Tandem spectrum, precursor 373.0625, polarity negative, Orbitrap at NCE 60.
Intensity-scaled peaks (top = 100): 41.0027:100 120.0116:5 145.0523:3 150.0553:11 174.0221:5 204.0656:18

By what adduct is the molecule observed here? [M+Cl]-
What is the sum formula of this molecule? C15H18N2O5S
Interpreted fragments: 204.0656 C11H10NO3-; 41.0027 C2HO-
Tentative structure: COC(=O)c1ccc(NC(=O)C2CN(S(=O)(=O)C3CC3)C2)cc1
